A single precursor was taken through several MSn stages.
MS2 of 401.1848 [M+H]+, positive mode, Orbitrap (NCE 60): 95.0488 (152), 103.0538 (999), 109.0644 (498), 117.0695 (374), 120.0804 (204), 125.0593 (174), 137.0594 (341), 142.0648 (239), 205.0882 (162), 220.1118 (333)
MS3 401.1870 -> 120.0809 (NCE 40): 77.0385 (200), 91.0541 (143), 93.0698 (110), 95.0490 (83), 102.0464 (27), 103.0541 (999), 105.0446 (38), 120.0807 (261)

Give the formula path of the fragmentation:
C25H25N2O3+ -(C17H15NO3)-> C8H10N+
Question: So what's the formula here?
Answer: C25H24N2O3
Question: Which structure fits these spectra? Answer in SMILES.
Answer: COc1ccc(OCC(=O)NCC(c2ccccc2)c2c[nH]c3ccccc23)cc1
